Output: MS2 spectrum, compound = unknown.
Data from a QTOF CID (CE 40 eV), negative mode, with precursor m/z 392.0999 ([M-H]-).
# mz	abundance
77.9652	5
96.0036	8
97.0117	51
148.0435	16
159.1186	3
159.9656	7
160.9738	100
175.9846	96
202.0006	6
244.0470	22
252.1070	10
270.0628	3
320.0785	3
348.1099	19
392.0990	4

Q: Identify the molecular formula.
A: C19H23NO4S2
Q: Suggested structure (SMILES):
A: c1(C)ccsc1S(=O)(=O)N1CCC(C(CC(=O)O)c2ccccc2)CC1
